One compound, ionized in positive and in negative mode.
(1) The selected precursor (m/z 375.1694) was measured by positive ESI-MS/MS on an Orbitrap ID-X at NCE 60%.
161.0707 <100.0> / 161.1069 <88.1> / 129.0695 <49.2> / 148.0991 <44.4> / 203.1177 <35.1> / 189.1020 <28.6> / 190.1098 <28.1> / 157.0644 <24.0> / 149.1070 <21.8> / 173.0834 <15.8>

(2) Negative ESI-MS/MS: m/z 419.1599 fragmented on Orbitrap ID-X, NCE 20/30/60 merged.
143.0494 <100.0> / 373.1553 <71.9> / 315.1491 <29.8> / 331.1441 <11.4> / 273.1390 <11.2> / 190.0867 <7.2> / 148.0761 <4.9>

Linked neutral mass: 374.1621 from 375.1694 as [M+H]+, 374.1617 from 419.1599 as [M+HCOO]-
MolecularFormula: C23H22N2O3. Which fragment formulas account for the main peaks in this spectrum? from the [M+HCOO]- precursor, 373.1553 C23H21N2O3-; 331.1441 C21H19N2O2-; 315.1491 C21H19N2O-; 273.1390 C19H17N2-; 143.0494 C10H7O-. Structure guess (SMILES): CC(=O)N1CCCc2ccc(NC(=O)COc3ccc4ccccc4c3)cc21.
